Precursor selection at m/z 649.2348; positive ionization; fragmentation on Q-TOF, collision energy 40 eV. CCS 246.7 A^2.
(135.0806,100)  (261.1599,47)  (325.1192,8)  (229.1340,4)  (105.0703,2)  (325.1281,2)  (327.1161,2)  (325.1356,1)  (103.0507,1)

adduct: [2M+H]+
formula: C15H20N2O4S
fragments: 135.0806 C9H11O+
smiles: COc1ccc(C)cc1CS(=O)(=O)Cc1nnc(C(C)C)o1
